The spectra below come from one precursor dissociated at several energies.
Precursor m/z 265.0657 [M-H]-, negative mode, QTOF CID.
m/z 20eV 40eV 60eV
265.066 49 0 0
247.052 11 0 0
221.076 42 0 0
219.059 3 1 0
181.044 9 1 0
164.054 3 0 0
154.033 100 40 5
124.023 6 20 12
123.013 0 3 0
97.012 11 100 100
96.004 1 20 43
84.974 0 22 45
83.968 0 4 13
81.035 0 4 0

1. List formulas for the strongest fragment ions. 221.076 C11H13N2OS-; 154.033 C7H8NOS-; 124.023 C6H6NS-; 96.004 C5H4S-
2. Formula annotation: C12H14N2O3S
3. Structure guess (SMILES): O=C(O)CN(C(=O)c1csc(C2CC2)n1)C1CC1
